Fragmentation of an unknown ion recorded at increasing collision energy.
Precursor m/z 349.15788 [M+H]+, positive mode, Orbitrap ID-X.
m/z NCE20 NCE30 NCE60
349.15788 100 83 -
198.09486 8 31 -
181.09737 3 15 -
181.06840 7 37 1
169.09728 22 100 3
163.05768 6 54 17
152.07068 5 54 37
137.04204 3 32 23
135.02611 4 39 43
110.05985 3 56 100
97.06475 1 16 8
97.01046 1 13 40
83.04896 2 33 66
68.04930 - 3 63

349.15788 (C18H25N2O3S+) dominates at low energy and 110.05985 (C6H8NO+) at high energy.
1. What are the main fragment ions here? 198.09486 C10H16NOS+, 181.09737 C9H13N2O2+, 181.06840 C10H13OS+, 169.09728 C8H13N2O2+, 163.05768 C10H11S+, 152.07068 C8H10NO2+, 137.04204 C8H9S+, 135.02611 C8H7S+
2. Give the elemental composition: C18H24N2O3S
3. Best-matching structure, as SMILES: N(CC1(c2ccsc2)CCOCC1)C(=O)CCc1c(C)noc1C
